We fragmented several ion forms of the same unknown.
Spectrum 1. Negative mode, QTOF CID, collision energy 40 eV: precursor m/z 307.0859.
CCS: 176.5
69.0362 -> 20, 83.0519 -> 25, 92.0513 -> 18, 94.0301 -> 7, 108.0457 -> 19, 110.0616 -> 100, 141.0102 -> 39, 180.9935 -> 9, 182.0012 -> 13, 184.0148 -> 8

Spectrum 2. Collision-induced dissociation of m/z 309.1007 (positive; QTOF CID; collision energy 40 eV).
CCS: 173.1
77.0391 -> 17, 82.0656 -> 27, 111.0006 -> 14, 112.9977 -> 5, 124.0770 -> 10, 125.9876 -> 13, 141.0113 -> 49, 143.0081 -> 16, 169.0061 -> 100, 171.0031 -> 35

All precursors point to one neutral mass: 308.0932 from 307.0859 as [M-H]-, 308.0934 from 309.1007 as [M+H]+.
1. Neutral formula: C15H17ClN2O3
2. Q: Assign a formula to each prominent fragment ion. from the [M-H]- precursor, 182.0012 C8H5ClNO2-; 180.9935 C8H4ClNO2-; 110.0616 C6H8NO-; 108.0457 C6H6NO-; 92.0513 C6H6N-
3. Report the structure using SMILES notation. COc1cc(C(=O)NCCc2c(C)noc2C)ccc1Cl
